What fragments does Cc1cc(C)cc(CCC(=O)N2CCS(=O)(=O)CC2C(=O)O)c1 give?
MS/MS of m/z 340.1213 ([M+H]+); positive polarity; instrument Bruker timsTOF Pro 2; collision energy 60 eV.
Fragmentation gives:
77.0394  5
79.0547  8
91.0548  35
103.0559  5
104.0621  3
105.0702  56
115.0544  13
116.0624  3
117.0705  20
118.0788  6
119.0857  100
131.0477  2
131.0864  27
133.1020  47
134.0275  3
134.1100  3
143.0865  6
146.0734  4
159.0792  3
161.0960  22
CCS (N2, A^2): 179.5
